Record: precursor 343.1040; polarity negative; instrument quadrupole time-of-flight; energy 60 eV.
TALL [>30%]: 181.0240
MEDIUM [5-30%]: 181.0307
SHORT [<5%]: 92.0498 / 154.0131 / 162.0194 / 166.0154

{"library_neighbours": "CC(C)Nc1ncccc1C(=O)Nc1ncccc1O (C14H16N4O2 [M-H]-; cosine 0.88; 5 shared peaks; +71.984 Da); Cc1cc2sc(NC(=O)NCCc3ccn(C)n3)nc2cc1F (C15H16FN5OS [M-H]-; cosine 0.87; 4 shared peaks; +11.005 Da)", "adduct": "[M-H]-", "formula": "C17H17FN4OS", "precursor_ion": "C17H16FN4OS-", "fragments": "181.0240 C8H6FN2S-; 154.0131 C7H5FNS-; 92.0498 C6H6N-", "name": "3-(5-fluoro-4-methyl-1,3-benzothiazol-2-yl)-1-methyl-1-[2-(pyridin-2-yl)ethyl]urea", "smiles": "c1ccc(CCN(C)C(=O)Nc2nc3c(C)c(F)ccc3s2)nc1"}
